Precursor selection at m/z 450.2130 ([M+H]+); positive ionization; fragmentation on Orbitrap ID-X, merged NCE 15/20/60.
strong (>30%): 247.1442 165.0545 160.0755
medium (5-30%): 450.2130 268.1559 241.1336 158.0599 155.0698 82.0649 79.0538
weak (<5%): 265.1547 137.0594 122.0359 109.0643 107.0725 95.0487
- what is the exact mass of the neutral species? 449.2063
- What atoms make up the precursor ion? C24H28N5O4+
- Which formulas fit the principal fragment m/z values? 268.1559 C15H18N5+; 247.1442 C14H19N2O2+; 165.0545 C9H9O3+; 160.0755 C10H10NO+; 82.0649 C5H8N+
- Which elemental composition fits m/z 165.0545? C9H9O3+
- Name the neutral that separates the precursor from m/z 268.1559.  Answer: C9H10O4
- What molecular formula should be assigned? C24H27N5O4
- Total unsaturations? 14
- Structural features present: amide; methoxy; benzene ring; piperidine
- Structure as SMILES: COc1ccc(C(=O)NC2CCN(C(=O)c3cn(-c4ccccc4C)nn3)CC2)cc1OC
